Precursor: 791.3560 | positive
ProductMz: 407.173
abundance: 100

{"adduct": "[2M+Na]+", "formula": "C17H28N4O4S", "precursor_ion": "C34H56N8NaO8S2+", "instrument": "Bruker timsTOF Pro 2", "collision_energy": "20/40/60 eV combined", "ccs": "259.6"}
